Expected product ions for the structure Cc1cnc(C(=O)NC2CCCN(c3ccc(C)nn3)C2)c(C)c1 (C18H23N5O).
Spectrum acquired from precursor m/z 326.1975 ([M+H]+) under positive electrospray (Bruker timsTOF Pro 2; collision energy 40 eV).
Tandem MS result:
95.0607   3
106.0655   25
110.0717   5
122.0717   34
148.0872   29
176.1187   100
194.1291   3
219.1244   4
326.1979   2
